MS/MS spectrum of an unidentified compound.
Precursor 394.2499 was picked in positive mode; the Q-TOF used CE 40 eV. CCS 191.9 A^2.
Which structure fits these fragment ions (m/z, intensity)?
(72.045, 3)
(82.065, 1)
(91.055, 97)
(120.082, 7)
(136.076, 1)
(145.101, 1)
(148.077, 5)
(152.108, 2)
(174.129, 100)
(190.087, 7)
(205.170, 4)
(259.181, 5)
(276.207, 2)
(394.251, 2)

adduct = [M+H]+
formula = C24H31N3O2
rdbe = 11
groups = amide, tertiary amine, benzene ring, piperidine
smiles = c1ccc(CN2CCC(N(C)C(=O)CCNC(=O)Cc3ccccc3)CC2)cc1
